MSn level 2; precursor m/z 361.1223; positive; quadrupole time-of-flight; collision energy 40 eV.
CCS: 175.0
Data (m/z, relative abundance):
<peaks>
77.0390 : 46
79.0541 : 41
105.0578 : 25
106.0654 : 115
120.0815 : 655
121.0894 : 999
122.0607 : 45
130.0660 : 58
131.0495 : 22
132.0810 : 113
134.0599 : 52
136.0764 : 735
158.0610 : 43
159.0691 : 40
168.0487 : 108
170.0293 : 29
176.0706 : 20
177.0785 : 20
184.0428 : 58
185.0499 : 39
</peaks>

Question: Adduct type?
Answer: [M+H]+
Question: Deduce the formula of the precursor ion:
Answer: C18H21N2O4S+
Question: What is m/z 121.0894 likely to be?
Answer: C8H11N+
Question: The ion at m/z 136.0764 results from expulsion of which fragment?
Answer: C10H11NO3S
Question: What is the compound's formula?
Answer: C18H20N2O4S
Question: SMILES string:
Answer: CN(C)c1ccc(S(=O)(=O)Nc2ccc(C3CC3C(=O)O)cc2)cc1
